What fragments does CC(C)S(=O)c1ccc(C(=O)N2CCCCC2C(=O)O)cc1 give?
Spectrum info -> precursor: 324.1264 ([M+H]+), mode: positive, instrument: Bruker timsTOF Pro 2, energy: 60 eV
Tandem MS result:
m/z Abund
153.001 1.00
151.993 0.07
135.998 0.28
125.006 0.56
122.990 0.71
108.003 0.23
105.034 0.08
104.025 0.06
97.011 0.77
94.995 0.22
92.026 0.06
84.081 0.26
68.980 0.07
